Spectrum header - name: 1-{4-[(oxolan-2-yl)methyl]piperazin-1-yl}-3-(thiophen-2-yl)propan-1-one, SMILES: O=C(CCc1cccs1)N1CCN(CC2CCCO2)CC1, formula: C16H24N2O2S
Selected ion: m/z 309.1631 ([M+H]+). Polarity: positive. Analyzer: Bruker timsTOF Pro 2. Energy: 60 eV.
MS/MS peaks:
67.054 (41), 84.068 (39), 85.065 (59), 87.092 (63)
97.011 (999), 99.092 (44), 171.149 (32)
CCS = 171.9
